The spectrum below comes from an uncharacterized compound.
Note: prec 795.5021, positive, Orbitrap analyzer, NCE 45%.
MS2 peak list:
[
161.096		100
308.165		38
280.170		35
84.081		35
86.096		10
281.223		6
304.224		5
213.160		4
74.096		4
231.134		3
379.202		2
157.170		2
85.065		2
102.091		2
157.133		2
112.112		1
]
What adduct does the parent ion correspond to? [M+H]+. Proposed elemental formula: C43H66N6O8. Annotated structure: c1cccc(CC(NC(=O)c2ccc(C(C)(C)C)cc2)C(=O)NC(C)C(=O)NC(CC(C)C)C(=O)NC(CCCCN(CC)CC)C(=O)NC(CO)C(=O)OC)c1.
